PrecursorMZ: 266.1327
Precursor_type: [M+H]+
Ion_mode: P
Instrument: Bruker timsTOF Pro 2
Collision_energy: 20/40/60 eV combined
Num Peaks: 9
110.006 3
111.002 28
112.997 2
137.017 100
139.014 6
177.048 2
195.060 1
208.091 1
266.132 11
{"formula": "C13H19N3OS", "groups": "alcohol, tertiary amine, imidazole, thiazole", "smiles": "OCCCCN(Cc1cn2ccsc2n1)C1CC1", "name": "4-[cyclopropyl({imidazo[2,1-b][1,3]thiazol-6-yl}methyl)amino]butan-1-ol"}
